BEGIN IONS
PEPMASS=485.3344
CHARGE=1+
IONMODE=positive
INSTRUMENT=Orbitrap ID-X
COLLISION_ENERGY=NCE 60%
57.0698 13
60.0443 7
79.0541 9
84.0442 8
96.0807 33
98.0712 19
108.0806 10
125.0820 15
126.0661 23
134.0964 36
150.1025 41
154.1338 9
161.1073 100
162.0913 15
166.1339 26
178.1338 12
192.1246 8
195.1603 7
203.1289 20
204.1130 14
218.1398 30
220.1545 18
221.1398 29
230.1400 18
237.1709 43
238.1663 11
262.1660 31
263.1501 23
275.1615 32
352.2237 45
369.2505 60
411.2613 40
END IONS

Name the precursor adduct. [M+H]+. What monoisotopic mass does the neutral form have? 484.3274. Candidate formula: C25H40N8O2. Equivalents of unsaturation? 10. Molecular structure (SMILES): CC(=O)NC1CC(NC(C)(C)C)CCC1N1CCC(Nc2ncnc3cc(C(C)(C)C)nn23)C1=O.
